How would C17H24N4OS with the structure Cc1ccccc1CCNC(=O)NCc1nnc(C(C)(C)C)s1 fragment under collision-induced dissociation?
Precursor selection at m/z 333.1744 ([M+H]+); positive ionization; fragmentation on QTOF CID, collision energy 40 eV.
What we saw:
77.0390(36) [C6H5+], 87.0016(49) [C2H3N2S+], 91.0548(50) [C7H7+], 93.0702(82) [C7H9+], 99.0268(27), 119.0860(110) [C9H11+], 127.0578(132), 143.0641(999) [C6H11N2S+], 155.0641(43) [C7H11N2S+], 172.0908(221) [C7H14N3S+], 198.0704(99) [C8H12N3OS+]
